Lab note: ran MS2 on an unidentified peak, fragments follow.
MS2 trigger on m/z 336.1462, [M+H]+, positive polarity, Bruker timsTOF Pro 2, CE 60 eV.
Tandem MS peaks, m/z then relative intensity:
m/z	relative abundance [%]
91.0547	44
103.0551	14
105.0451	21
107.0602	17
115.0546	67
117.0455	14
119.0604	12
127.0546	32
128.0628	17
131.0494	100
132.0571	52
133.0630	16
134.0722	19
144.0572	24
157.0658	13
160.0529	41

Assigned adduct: [M+H]+. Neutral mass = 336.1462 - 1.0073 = 335.1389 Da.
Elemental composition C18H17N5O2 (+2.1 ppm, RDBE 13), picked from 50 formulas within 10 ppm.
Top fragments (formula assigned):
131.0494 C9H7O+, loss of C9H11N5O
128.0628 C10H8+, loss of C8H10N5O2
127.0546 C10H7+, loss of C8H11N5O2
115.0546 C9H7+, loss of C9H11N5O2
91.0547 C7H7+, loss of C11H11N5O2; benzyl/tropylium
For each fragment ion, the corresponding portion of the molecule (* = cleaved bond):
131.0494 *Oc1cccc(C2CC2*)c1
115.0546 *c1cccc(C2CC2*)c1
Output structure COc1cccc(C2CC2C(=O)Nc2cccc(-n3cnnn3)c2)c1, formula C18H17N5O2.
